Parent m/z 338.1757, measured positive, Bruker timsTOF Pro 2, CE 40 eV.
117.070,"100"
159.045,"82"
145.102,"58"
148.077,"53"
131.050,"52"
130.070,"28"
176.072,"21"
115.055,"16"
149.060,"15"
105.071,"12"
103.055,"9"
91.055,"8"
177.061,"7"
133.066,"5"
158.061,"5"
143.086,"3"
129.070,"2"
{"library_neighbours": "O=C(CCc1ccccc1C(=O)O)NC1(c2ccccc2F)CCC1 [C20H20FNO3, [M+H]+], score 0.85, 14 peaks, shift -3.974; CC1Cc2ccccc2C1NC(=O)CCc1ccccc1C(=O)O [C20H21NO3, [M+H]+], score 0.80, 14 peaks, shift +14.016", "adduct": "[M+H]+", "neutral_mass": "337.1678", "formula": "C21H23NO3", "fragments": "159.045 C10H7O2+, 148.077 C9H10NO+, 145.102 C11H13+, 131.050 C9H7O+, 117.070 C9H9+", "rdbe": "11", "groups": "carboxylic acid, amide, benzene ring", "smiles": "O=C(CCc1ccccc1C(=O)O)NC1(c2ccccc2C)CCC1"}
